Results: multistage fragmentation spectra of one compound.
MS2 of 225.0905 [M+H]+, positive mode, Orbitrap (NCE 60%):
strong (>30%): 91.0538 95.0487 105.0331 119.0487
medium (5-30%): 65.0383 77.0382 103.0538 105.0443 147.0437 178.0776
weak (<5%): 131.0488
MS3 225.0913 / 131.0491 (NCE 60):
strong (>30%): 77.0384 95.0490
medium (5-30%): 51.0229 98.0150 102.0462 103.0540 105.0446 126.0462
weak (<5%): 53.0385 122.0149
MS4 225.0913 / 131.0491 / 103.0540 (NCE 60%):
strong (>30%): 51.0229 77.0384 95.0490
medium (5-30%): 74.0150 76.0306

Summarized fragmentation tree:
C15H13O2+, minus C6H6O gives C9H7O+, minus CO gives C8H7+
Composition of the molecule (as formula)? C15H12O2. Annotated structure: O=C(C=Cc1ccc(O)cc1)c1ccccc1. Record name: 4-Hydroxychalcone.
